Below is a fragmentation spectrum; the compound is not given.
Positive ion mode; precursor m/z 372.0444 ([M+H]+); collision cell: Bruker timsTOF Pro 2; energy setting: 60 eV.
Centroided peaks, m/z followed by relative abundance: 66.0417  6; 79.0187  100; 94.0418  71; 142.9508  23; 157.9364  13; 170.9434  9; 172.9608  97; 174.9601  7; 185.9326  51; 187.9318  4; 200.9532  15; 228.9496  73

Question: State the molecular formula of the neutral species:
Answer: C15H18BrNO5
Question: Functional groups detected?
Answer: carboxylic acid; amide; methoxy; benzene ring; pyrrolidine; aryl bromide
Question: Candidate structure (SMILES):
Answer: CCOc1c(Br)cc(C(=O)N2CCCC2C(=O)O)cc1OC
